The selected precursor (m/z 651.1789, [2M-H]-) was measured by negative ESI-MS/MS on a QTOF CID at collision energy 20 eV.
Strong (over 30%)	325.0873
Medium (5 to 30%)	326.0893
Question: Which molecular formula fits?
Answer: C14H18N2O5S
Question: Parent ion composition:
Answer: C28H35N4O10S2-
